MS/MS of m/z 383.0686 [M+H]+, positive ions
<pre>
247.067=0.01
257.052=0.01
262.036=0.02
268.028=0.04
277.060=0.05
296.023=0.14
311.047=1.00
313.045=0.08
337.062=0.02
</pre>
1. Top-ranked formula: C17H13F3N2O3S
2. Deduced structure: COc1ccc(-c2cc(C(F)(F)F)c(C#N)c(SCCC(=O)O)n2)cc1
3. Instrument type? Bruker timsTOF Pro 2
4. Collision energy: 40 eV
5. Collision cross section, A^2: 184.2
